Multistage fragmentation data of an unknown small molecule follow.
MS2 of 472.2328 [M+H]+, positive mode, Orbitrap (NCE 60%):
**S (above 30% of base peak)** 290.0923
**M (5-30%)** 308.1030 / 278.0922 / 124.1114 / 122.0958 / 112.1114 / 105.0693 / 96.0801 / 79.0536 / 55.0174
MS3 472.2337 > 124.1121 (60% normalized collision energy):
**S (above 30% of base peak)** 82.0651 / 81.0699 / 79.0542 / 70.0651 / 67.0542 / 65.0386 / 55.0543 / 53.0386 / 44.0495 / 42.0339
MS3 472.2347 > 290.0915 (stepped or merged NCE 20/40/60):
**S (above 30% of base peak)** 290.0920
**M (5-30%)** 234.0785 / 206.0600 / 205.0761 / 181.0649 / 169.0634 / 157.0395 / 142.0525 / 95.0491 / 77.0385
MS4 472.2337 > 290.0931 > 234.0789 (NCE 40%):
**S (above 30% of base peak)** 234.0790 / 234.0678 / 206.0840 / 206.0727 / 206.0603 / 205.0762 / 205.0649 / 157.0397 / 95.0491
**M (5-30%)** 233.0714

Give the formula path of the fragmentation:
C27H30N5O3+ -(C19H16N4O3)-> C8H14N+
C27H30N5O3+ -(C10H18N2O)-> C17H12N3O2+ -(C2H2NO)-> C15H10N2O+
- Predicted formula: C27H29N5O3
- Can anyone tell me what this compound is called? Zanubrutinib
- Structure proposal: c1(-c2nn3c(c2C(N)=O)NCCC3C2CCN(C(=O)C=C)CC2)ccc(Oc2ccccc2)cc1
